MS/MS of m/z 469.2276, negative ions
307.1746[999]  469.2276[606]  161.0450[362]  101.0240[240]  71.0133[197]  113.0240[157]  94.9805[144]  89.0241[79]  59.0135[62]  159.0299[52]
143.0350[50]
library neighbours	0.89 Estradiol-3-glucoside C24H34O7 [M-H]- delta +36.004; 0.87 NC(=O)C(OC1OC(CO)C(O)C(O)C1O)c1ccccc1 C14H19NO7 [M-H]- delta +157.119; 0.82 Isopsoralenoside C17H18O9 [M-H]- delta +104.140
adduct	[M-H]-
candidate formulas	C17H35F5N4O3S (-0.3 ppm), C20H38O12 (-3.1 ppm), C15H35ClF4N8S (+4.0 ppm), C21H36ClN6O2P (+4.9 ppm); 84 CHNOPSFCl formulas within 5 ppm
formula	C20H38O12
fragments	307.1746 C14H27O7-, 161.0450 C6H9O5-, 159.0299 C6H7O5-, 113.0240 C5H5O3-, 101.0240 C4H5O3-, 89.0241 C3H5O3-, 71.0133 C3H3O2-, 59.0135 C2H3O2-
neutral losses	C6H10O5 (an anhydrohexose) to 307.1746
diagnostic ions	113.0240 = hexuronic-acid or hexose ring fragment, 59.0135 = acetate or sugar cross-ring ion
smiles	CC(C)CCC(O)CCOC1OC(CO)C(O)C(O)C1OC1OC(CO)C(O)C(O)C1O
instrument	Orbitrap ID-X
collision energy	NCE 20
